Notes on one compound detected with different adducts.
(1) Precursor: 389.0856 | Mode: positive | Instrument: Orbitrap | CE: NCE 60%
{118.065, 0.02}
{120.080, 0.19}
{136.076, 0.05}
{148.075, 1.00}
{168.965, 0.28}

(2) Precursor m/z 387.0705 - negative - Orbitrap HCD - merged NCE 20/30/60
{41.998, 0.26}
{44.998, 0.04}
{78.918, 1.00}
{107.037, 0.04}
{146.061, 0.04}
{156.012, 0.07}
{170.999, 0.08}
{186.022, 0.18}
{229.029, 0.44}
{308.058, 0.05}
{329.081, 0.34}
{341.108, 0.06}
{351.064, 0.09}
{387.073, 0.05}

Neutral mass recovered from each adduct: 388.0783 from 389.0856 as [M+H]+; 388.0778 from 387.0705 as [M-H]-.
Question: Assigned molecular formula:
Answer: C19H21BrN2O2
Question: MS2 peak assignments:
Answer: from the [M-H]- precursor, 146.061 C9H8NO-, 107.037 C6H5NO-, 78.918 Br-, 41.998 CNO-
Question: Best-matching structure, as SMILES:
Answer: CC(C)(C(=O)NCc1cc2c([nH]c1=O)CCC2)c1ccccc1Br
